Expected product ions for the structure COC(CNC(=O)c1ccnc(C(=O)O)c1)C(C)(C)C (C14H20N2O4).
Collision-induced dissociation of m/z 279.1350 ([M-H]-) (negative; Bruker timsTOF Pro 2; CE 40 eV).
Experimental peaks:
**Short [0-5%]** 145.0409
**Medium [5-30%]** 80.0518, 96.0809, 133.0405, 203.1200, 235.1454
**Tall [30-100%]** 78.0355, 122.0248
